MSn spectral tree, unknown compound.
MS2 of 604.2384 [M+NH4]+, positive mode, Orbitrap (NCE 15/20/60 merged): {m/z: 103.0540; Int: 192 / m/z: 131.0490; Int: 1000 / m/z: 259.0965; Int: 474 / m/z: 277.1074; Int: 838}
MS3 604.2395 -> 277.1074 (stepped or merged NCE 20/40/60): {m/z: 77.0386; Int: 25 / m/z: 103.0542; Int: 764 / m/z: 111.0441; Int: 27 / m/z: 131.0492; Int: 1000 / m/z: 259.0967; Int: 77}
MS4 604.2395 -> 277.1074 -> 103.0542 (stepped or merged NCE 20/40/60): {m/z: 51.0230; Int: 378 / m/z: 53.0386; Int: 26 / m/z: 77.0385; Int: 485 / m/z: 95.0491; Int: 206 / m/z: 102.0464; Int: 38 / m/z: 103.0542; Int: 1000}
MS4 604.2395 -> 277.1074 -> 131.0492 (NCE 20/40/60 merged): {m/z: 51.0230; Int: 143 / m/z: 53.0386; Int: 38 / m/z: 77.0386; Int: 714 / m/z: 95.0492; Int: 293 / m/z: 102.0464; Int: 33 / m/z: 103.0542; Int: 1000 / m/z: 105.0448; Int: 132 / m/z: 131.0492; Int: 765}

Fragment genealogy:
C30H38NO12+ -(C15H21NO7)-> C15H17O5+ -(C7H10O5)-> C8H7+
C30H38NO12+ -(C15H21NO7)-> C15H17O5+ -(C6H10O4)-> C9H7O+
Q: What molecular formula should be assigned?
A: C30H34O12
Q: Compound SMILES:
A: c1ccc(C=CC(=O)OC2OC(COC3OC(C)C(O)C(O)C3OC(=O)C=Cc3ccccc3)C(O)C(O)C2O)cc1
